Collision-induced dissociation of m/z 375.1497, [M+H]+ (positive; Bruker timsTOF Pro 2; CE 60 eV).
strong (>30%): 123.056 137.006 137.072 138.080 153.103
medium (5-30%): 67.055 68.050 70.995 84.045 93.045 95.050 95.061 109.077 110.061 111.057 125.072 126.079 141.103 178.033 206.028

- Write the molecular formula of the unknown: C18H22N4O3S
- Report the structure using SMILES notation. CCc1nn(C)c(OC)c1CNC(=O)c1sc(-c2ccc(C)o2)nc1C
